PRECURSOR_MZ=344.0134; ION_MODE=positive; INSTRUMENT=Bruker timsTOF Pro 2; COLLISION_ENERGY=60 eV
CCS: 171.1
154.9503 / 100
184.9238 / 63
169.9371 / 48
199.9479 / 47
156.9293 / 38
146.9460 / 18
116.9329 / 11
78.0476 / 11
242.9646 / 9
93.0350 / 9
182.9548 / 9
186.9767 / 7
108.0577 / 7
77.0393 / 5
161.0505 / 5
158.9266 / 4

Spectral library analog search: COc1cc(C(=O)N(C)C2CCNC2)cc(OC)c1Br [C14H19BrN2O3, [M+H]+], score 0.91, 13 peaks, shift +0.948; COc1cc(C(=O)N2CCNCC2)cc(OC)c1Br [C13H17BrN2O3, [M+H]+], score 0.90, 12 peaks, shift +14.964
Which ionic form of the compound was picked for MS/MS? [M+H]+
What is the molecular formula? C13H14BrNO5
Can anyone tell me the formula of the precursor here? C13H15BrNO5+
Interpreted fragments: 242.9646 C9H8BrO3+; 199.9479 C7H5BrO2+; 186.9767 C7H8BrO+; 169.9371 C6H3BrO+; 154.9503 C6H4Br+; 108.0577 C7H8O+; 77.0393 C6H5+
Putative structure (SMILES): COc1cc(C(=O)NC2(C(=O)O)CC2)cc(OC)c1Br
